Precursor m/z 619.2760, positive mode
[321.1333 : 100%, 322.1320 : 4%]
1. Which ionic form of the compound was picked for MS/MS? [2M+Na]+
2. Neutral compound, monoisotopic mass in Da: 298.1430
3. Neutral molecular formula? C16H18N4O2
4. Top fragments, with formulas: 321.1333 C16H18N4NaO2+
5. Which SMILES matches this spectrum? O=C(NC1CCCCNC1=O)c1ccc(-n2cccn2)cc1
6. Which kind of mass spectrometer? Bruker timsTOF Pro 2
7. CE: 60 eV
8. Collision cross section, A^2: 246.9
